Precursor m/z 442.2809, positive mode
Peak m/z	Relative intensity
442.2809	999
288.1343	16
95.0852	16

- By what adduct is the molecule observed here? [M+H]+
- Best-fit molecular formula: C24H35N5O3
- What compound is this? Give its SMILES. CC(C)Cn1c(=O)[nH]c(=O)c2c(C(=O)N3CCCC34CCN(C)CC4)cc(C(C)C)nc21
- Which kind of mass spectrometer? Orbitrap ID-X
- Which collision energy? NCE 20%
